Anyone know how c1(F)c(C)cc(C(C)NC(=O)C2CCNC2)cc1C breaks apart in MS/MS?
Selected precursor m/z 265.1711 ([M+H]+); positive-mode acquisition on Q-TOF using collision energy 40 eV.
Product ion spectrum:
s above 30% of base peak: 151.0925
m 5-30%: 91.0544, 98.0604, 115.0545, 116.0624, 123.0610, 129.0705, 131.0861, 136.0687, 149.0764
w below 5%: 70.0652, 86.0602, 103.0547, 109.0450, 135.0611
Collision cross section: 173.3
